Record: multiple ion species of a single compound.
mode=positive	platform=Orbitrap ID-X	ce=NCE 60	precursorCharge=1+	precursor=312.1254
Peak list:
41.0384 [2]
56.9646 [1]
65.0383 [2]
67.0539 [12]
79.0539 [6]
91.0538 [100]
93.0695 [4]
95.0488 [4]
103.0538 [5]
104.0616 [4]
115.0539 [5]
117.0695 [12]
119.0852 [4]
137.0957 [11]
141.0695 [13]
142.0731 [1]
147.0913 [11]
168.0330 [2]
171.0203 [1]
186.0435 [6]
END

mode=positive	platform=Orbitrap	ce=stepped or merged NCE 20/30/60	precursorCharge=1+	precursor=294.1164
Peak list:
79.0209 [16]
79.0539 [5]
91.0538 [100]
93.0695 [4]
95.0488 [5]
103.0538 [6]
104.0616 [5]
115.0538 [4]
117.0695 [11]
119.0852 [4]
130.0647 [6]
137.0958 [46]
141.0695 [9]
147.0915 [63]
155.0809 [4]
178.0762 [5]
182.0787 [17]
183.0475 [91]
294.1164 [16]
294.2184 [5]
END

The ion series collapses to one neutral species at 311.1181 from 312.1254 as [M+H]+, 311.1197 from 294.1164 as [M+H-H2O]+.
Candidate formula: C15H21NO4S. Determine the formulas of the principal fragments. from the [M+H]+ precursor, 117.0695 C9H9+, 103.0538 C8H7+, 91.0538 C7H7+, 79.0539 C6H7+, 67.0539 C5H7+. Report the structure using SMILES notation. CC(C)c1ccc(S(=O)(=O)NC2CCC(C(=O)O)C2)cc1.
